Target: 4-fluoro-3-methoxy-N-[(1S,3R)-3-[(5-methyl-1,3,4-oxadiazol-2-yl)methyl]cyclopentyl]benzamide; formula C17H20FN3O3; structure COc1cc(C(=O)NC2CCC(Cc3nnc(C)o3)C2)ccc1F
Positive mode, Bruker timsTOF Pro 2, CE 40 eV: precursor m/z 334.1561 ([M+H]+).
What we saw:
<mass_to_charge>77.039 95.030 99.056 110.016 125.040 153.035 165.103</mass_to_charge>
<relInt>0.03 0.05 0.02 0.03 0.24 1.00 0.05</relInt>
<ann>"C6H5+" "C6H4F+" "C4H7N2O+" "" "C7H6FO+" "C8H6FO2+" ""</ann>
Collision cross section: 176.6
